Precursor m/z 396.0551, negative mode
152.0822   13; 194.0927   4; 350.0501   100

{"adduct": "[M+HCOO]-", "neutral_mass": "351.0582", "formula": "C15H18BrN3O2", "fragments": "350.0501 C15H17BrN3O2-; 194.0927 C9H12N3O2-; 152.0822 C7H10N3O-", "neutral_losses": "CH2O2 (formic acid from the adduct) to 350.0501", "groups": "amide, alcohol, benzene ring, pyrazole, aryl bromide", "smiles": "CCCc1cc(C(=O)NCC(O)c2cccc(Br)c2)n[nH]1", "instrument": "Orbitrap ID-X", "collision_energy": "NCE 20"}
